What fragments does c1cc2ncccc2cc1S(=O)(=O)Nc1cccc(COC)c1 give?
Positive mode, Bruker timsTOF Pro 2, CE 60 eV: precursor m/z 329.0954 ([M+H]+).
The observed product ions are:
> 231.0930:20
> 218.0853:7
> 217.0842:8
> 216.0811:10
> 215.0735:4
> 206.0958:3
> 204.0818:10
> 192.0787:3
> 191.0736:5
> 189.0708:3
> 129.0580:100
> 128.0504:11
> 107.0731:4
> 106.0664:7
> 103.0452:4
> 102.0473:17
> 78.0474:6
> 77.0397:2
